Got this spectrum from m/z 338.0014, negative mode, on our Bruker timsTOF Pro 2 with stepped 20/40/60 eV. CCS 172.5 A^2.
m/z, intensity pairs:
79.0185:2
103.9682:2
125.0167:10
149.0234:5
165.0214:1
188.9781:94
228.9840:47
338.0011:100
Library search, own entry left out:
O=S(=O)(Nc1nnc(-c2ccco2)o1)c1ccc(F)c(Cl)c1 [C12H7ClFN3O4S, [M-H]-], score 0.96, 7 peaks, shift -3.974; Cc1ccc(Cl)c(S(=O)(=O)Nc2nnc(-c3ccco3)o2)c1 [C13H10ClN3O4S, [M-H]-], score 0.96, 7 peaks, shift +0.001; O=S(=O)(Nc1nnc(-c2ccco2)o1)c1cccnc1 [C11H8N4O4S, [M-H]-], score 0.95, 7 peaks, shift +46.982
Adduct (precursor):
[M-H]-
Formulas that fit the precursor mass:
C13H10ClN3O4S (+1.8 ppm), C8H5ClF3N7O3 (-2.3 ppm), C9H3F2N9O2S (-3.5 ppm), C18H7ClFNO3 (-3.5 ppm), C19H2F5N (-6.1 ppm); 108 CHNOPSFCl formulas within 10 ppm
Neutral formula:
C13H10ClN3O4S
Annotated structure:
Cc1c(Cl)cccc1S(=O)(=O)Nc1nnc(-c2ccco2)o1
Any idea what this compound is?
3-chloro-N-[5-(furan-2-yl)-1,3,4-oxadiazol-2-yl]-2-methylbenzene-1-sulfonamide
